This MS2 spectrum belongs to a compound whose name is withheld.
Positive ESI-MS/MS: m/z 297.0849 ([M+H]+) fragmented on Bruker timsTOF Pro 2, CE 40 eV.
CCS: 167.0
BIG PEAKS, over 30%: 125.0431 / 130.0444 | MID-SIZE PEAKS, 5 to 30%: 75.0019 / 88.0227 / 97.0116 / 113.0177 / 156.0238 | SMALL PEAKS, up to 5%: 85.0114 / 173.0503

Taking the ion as [M+H]+, the neutral mass is 297.0849 - 1.0073 = 296.0776 Da.
10 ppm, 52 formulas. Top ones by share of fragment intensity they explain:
C9H17FN4O2S2 -0.2 ppm, 100%
C7H11F3N8S -1.1 ppm, 100%
C10H21N2O2PS2 -2.0 ppm, 100%
C12H16N4OS2 +3.6 ppm, 100%
C8H16N4O6S -4.8 ppm, 100%
Although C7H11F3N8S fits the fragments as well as C12H16N4OS2 does, the formula is C12H16N4OS2 (+3.6 ppm, RDBE 7).
Assigned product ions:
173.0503 C5H9N4OS+, loss of C7H8S
156.0238 C5H6N3OS+, loss of C7H11NS
130.0444 C4H8N3S+, loss of C8H9NOS
125.0431 C7H9S+, loss of C5H8N4OS
113.0177 C4H5N2S+, loss of C8H12N2OS
Compound: 3-(5-ethyl-1,3,4-thiadiazol-2-yl)-1-[2-(thiophen-2-yl)propan-2-yl]urea. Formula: C12H16N4OS2. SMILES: CCc1nnc(NC(=O)NC(C)(C)c2cccs2)s1.
